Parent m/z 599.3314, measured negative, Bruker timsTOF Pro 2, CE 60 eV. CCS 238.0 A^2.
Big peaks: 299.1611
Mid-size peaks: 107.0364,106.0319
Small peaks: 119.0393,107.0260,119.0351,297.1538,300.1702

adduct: [2M-H]-
formula: C15H20N6O
smiles: C(#N)c1cn[nH]c1NCC1CCCOC1c1cnn(CC)c1
